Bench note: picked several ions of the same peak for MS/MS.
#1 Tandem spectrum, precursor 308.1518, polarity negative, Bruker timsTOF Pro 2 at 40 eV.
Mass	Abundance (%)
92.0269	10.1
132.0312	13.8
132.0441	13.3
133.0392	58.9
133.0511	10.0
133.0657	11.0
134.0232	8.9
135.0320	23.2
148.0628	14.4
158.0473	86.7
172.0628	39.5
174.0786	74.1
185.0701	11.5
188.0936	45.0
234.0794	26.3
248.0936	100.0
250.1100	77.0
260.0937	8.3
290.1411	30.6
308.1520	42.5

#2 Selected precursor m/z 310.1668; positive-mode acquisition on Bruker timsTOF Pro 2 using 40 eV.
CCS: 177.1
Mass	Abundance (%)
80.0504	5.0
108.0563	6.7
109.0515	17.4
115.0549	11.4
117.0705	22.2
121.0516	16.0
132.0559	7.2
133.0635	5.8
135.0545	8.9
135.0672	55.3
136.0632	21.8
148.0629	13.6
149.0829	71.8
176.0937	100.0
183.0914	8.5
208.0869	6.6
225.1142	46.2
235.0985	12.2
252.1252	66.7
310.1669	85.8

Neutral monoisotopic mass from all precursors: 309.1591 from 308.1518 as [M-H]-, 309.1595 from 310.1668 as [M+H]+.
Top-ranked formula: C17H19N5O. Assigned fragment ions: from the [M-H]- precursor, 250.1100 C14H12N5-, 248.0936 C14H10N5-, 188.0936 C9H10N5-, 174.0786 C8H8N5-, 158.0473 C7H4N5-. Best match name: 5-methyl-2-(2-methylphenyl)-4-{1H-pyrazolo[3,4-d]pyrimidin-4-yl}morpholine. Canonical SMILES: c1n[nH]c2ncnc(N3CC(c4ccccc4C)OCC3C)c12.
